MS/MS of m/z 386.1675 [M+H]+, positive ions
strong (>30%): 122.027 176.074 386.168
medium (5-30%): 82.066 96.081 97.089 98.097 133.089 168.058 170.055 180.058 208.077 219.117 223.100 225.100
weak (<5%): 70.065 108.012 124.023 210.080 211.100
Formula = C18H28ClN3O2S
Smiles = Cc1ccc(Cl)cc1N1CCN(CC2CCCN(S(C)(=O)=O)C2)CC1
Instrument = Bruker timsTOF Pro 2
Collision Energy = 40 eV
Ccs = 192.8
